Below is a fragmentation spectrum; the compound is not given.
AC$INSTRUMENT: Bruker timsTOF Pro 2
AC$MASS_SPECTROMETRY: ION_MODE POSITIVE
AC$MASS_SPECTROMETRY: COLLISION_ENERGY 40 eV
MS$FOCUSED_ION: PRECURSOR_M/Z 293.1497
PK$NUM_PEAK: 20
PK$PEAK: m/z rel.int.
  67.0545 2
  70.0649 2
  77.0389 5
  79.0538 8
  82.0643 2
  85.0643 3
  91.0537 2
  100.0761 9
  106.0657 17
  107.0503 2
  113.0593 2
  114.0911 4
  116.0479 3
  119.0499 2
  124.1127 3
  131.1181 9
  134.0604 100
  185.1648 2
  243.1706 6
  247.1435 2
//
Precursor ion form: [M+H]+
Ion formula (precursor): C15H21N2O4+
Assigned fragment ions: 134.0604 C8H8NO+; 114.0911 C6H12NO+; 106.0657 C7H8N+; 100.0761 C5H10NO+; 85.0643 C5H9O+; 79.0538 C6H7+; 77.0389 C6H5+
Which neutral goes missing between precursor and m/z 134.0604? C7H13NO3
Which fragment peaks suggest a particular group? 91.0537 = benzyl/tropylium; 77.0389 = phenyl
Which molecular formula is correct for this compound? C15H20N2O4
Unsaturation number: 7
Structural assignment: COCC1(C(=O)O)CCCN1Cc1cccc(C(N)=O)c1
